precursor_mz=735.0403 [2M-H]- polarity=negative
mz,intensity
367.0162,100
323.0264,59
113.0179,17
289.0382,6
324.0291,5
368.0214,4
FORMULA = C15H13ClN2O5S
FRAGMENTS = 113.0179 C4H5N2S-
SMILES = O=C(Cc1cc(Cl)c2c(c1)OCCO2)NCc1nc(C(=O)O)cs1
NAME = 2-{[2-(8-chloro-2,3-dihydro-1,4-benzodioxin-6-yl)acetamido]methyl}-1,3-thiazole-4-carboxylic acid
INSTRUMENT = Bruker timsTOF Pro 2
COLLISION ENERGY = stepped 20/40/60 eV
CCS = 243.4
